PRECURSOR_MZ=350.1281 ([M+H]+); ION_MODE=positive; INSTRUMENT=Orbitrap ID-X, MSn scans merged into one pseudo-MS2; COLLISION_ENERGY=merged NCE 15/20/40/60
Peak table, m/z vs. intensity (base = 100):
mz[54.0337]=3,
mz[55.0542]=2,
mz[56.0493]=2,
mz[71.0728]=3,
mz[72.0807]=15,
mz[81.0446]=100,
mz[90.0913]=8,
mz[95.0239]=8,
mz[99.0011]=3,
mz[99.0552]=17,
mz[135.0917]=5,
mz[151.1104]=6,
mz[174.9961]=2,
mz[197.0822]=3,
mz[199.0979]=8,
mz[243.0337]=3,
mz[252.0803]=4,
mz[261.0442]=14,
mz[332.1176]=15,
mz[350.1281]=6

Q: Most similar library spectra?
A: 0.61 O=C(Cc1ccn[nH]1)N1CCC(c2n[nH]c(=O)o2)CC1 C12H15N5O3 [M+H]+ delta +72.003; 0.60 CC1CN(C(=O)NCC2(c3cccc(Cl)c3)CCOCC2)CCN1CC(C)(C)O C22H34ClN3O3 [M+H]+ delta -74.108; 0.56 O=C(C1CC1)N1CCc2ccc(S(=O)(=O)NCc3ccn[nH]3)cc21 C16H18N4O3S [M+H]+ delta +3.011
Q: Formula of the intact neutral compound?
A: C15H19N5O3S
Q: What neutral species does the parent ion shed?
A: H2O (water) to 332.1176
Q: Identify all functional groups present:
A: alcohol; aniline nitrogen; nitrile; sulfonamide; benzene ring; pyrazole
Q: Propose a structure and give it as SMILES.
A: C(Nc1cc(C#N)ccc1S(=O)(=O)NCC(C)(C)O)c1ccn[nH]1
